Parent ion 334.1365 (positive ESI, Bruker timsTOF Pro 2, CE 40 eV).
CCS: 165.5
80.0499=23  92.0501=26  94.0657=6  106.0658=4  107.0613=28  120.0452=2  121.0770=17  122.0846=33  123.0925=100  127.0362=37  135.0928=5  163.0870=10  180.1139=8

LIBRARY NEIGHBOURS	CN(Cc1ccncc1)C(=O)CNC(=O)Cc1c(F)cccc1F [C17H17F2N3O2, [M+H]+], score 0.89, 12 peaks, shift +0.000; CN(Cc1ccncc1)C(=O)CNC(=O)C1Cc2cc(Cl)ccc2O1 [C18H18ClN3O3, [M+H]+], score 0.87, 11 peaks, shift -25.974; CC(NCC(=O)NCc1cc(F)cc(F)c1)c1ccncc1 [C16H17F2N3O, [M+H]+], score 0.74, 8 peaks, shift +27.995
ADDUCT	[M+H]+
FORMULA	C17H17F2N3O2
PRECURSOR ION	C17H18F2N3O2+
SMILES	CN(Cc1ccncc1)C(=O)CNC(=O)Cc1ccc(F)c(F)c1
NAME	2-(3,4-difluorophenyl)-N-({methyl[(pyridin-4-yl)methyl]carbamoyl}methyl)acetamide
